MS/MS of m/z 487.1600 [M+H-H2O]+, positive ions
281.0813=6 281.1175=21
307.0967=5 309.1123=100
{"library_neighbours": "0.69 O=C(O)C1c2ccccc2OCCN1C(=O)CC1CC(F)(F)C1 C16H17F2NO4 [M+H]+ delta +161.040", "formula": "C25H28O11", "fragments": "309.1123 C19H17O4+; 307.0967 C19H15O4+; 281.1175 C18H17O3+; 281.0813 C17H13O4+", "neutral_losses": "C6H12O6 (a hexose) to 307.0967", "np_class": "Shikimates and Phenylpropanoids; Lignans", "groups": "alcohol; methoxy; glycoside; benzene ring; furan", "smiles": "COc1cc(C(O)CCOC2OC(CO)C(O)C(O)C2O)cc2cc(-c3ccc4c(c3)OCO4)oc12", "reported_from": "Styrax obassis", "instrument": "Orbitrap ID-X", "collision_energy": "NCE 20%"}
